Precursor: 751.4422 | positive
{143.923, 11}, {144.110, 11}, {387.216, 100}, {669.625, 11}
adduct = [2M+Na]+
formula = C22H28N4O
instrument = Bruker timsTOF Pro 2
collision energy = 40 eV
ccs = 284.2
